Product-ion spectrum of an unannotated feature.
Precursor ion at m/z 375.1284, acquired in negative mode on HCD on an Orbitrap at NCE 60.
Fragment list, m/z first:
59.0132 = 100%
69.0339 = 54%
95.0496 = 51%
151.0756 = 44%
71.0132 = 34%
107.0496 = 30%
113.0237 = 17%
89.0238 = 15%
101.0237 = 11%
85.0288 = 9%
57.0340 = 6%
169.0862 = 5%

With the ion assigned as [M-H]-, the free molecule has mass 375.1284 + 1.0073 = 376.1357.
Mass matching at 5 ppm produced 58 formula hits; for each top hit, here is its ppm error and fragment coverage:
C13H16N10O4 +0.2 ppm, 100%
C20H24O5S +3.3 ppm, 100%
C16H24O10 -3.4 ppm, 100%
Result: C16H24O10 (-3.4 ppm, RDBE 5). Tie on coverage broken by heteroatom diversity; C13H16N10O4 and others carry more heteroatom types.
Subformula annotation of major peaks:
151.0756 C9H11O2-, loss of C7H12O8
95.0496 C6H7O-, loss of C10H16O9
71.0132 C3H3O2-, loss of C13H20O8
69.0339 C4H5O-, loss of C12H18O9
59.0132 C2H3O2-, loss of C14H20O8; acetate or sugar cross-ring ion
Bond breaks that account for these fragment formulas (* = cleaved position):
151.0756 *C1=COC(*)C2C1CC(O)C2C
95.0496 *C1CC(O)C(C)C1*
71.0132 *C=C(*)C(=O)O
69.0339 *CC(O)C(*)C
Taken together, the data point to 8-Epiloganic acid (C16H24O10; CC1C(O)CC2C(C(=O)O)=COC(OC3OC(CO)C(O)C(O)C3O)C21).
NP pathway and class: Terpenoids; Monoterpenoids; Iridoids monoterpenoids
List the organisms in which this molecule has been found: Strychnos lucida, Strychnos nux-vomica, Strychnos axillaris and 62 more
